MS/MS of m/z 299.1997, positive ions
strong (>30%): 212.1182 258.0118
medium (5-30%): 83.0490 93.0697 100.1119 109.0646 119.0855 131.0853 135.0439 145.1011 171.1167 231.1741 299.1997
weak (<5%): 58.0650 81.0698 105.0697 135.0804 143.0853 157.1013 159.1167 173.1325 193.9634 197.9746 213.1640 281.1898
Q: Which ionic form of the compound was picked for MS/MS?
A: [M+H]+
Q: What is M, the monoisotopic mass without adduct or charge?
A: 298.1933
Q: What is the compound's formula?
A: C20H26O2
Q: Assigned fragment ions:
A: 231.1741 C16H23O+; 171.1167 C13H15+; 145.1011 C11H13+; 131.0853 C10H11+; 119.0855 C9H11+; 109.0646 C7H9O+; 93.0697 C7H9+; 83.0490 C5H7O+
Q: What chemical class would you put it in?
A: Estrane steroids
Q: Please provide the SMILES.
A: C#CC1(O)CCC2C3CCC4=CC(=O)CCC4C3CCC21C
Q: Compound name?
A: norethindrone
Q: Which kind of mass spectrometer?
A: Orbitrap ID-X
Q: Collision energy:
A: NCE 30%
